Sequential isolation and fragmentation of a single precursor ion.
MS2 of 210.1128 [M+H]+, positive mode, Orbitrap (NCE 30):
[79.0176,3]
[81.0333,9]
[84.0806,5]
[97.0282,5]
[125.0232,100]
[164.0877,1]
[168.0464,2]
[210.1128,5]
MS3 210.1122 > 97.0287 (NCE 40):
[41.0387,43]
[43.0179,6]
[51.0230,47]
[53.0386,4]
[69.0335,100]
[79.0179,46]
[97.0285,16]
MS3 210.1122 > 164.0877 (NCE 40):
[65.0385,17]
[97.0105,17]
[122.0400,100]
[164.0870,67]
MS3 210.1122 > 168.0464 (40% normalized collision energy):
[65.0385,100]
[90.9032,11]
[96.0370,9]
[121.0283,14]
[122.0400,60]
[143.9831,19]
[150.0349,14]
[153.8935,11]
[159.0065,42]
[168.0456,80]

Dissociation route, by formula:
C11H16NO3+ -(C6H11NO)-> C5H5O2+
1. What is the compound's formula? C11H15NO3
2. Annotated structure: O=C(O)c1ccc(CN2CCCCC2)o1
